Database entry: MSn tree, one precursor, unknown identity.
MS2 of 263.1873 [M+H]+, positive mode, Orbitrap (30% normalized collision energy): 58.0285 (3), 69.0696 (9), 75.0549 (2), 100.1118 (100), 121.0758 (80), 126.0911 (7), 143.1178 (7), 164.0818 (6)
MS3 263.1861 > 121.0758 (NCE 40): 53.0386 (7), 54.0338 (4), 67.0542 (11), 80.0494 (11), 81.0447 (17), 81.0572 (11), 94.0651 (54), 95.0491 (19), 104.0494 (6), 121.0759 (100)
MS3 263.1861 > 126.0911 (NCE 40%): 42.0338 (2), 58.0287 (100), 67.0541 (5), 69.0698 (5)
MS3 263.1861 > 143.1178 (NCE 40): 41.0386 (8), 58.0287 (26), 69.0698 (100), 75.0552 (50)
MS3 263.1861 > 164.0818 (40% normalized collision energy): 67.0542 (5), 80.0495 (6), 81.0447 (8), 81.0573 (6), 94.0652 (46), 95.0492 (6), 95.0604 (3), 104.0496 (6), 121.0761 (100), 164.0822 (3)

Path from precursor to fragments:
C14H23N4O+ -(C7H14N2O)-> C7H9N2+
C14H23N4O+ -(C7H11N3)-> C7H12NO+
C14H23N4O+ -(C7H8N2)-> C7H15N2O+
C14H23N4O+ -(C6H13N)-> C8H10N3O+
1. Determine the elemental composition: C14H22N4O
2. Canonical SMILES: CN(C(=O)NC1CCc2cn[nH]c2C1)C1CCCC1
